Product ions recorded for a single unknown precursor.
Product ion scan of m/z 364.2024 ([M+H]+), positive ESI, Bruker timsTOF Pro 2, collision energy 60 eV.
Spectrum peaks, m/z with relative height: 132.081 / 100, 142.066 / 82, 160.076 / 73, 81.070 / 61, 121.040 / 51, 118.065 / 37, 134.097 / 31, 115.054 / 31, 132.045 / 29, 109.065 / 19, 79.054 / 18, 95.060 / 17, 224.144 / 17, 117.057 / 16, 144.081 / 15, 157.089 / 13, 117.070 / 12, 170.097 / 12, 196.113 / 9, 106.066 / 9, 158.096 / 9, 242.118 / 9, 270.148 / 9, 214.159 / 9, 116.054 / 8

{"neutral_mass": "363.1947", "fragments": "160.076 C10H10NO+; 142.066 C10H8N+; 132.081 C9H10N+; 121.040 C6H5N2O+; 81.070 C6H9+", "formula": "C22H25N3O2", "smiles": "C1CCC(C(=O)N2c3ccccc3CC2C)C(C(=O)Nc2ccncc2)C1", "name": "2-(2-methyl-2,3-dihydro-1H-indole-1-carbonyl)-N-(pyridin-4-yl)cyclohexane-1-carboxamide"}
